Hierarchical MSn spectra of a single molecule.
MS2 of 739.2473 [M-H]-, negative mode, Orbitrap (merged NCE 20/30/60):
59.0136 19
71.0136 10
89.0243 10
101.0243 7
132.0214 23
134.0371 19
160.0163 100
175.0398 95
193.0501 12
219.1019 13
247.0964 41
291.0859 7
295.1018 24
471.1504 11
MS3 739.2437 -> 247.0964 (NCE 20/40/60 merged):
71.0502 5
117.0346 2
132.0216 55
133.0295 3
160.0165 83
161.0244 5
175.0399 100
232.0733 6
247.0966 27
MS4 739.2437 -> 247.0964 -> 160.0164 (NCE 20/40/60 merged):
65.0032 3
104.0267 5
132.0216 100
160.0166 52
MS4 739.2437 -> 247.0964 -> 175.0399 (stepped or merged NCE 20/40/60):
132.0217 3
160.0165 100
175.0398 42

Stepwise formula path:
C34H43O18- -(C20H28O14)-> C14H15O4- -(C5H11O)-> C9H4O3-
C34H43O18- -(C20H28O14)-> C14H15O4- -(C4H8O)-> C10H7O3-
FORMULA: C34H44O18
SMILES: COc1cc(C=CC(=O)OC(C)(C)C(OC2OC(CO)C(O)C(O)C2O)C(=O)OCc2ccc(OC3OC(CO)C(O)C(O)C3O)cc2)ccc1O
